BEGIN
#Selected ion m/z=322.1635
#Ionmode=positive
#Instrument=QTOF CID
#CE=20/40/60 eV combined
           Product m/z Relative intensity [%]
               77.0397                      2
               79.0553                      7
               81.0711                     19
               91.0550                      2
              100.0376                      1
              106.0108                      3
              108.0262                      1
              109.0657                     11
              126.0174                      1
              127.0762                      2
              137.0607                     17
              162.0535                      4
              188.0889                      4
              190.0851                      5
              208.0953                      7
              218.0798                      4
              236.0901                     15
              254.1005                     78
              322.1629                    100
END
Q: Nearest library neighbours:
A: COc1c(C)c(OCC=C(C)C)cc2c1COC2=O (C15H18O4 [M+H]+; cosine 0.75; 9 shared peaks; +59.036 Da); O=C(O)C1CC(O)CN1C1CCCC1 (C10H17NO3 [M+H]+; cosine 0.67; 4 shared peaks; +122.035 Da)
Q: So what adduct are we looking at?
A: [M+H]+
Q: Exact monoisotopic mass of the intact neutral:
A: 321.1552
Q: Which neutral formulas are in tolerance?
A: C10H20FN7O4 (+0.4 ppm), C15H22F3NO3 (+3.3 ppm), C13H27N3O2S2 (+5.5 ppm), C10H23N7O3S (-6.5 ppm), C8H19F4N7O2 (+8.1 ppm); 27 CHNOPSFCl formulas within 10 ppm
Q: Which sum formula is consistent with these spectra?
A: C15H22F3NO3
Q: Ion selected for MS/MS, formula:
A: C15H23F3NO3+
Q: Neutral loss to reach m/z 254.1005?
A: C5H8
Q: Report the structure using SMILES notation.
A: N(CC1CCC1)(CC(F)(F)F)C(=O)C1CCC(C(=O)O)CC1
